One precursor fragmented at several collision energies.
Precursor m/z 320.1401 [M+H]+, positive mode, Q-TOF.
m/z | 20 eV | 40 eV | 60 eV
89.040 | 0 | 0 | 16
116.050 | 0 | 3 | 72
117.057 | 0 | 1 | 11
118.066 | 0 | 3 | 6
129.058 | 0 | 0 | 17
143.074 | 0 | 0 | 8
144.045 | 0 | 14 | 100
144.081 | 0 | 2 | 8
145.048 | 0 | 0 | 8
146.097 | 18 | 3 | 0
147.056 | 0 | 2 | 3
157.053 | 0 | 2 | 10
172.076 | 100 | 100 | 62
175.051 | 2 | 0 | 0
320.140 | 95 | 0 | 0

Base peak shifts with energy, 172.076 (C11H10NO+) first, then 144.045 (C9H6NO+) at the top of the ramp.
fragments: 172.076 C11H10NO+; 146.097 C10H12N+; 144.045 C9H6NO+; 129.058 C9H7N+; 116.050 C8H6N+
formula: C19H17N3O2
smiles: CCn1cc(C(=O)Nc2ccc3oc(C)nc3c2)c2ccccc21
